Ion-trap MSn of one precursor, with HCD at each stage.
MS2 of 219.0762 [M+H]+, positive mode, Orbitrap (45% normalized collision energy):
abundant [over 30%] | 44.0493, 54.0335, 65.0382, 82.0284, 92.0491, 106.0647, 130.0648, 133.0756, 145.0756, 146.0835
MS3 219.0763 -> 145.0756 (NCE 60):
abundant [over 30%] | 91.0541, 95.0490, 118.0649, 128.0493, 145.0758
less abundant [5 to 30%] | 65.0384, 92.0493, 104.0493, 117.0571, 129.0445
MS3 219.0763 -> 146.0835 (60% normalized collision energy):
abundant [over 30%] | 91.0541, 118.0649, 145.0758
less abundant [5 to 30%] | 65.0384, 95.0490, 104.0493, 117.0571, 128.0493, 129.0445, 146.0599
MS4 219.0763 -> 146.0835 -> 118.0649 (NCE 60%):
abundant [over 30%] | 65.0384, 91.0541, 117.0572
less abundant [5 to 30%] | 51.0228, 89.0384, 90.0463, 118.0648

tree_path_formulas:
C11H11N2O3+ -(C2H2O3)-> C9H9N2+
C11H11N2O3+ -(C2HO3)-> C9H10N2+ -(CH2N)-> C8H8N+
Q: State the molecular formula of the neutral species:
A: C11H10N2O3
Q: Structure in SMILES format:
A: CC1=NN(c2ccc(C(=O)O)cc2)C(=O)C1
